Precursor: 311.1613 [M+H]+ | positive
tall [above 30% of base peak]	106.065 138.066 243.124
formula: C16H18N6O
smiles: Cc1cc(NC(=O)Nc2ccc(Cn3ccnc3)cc2)nn1C
instrument: Orbitrap ID-X
collision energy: 20% (normalized)
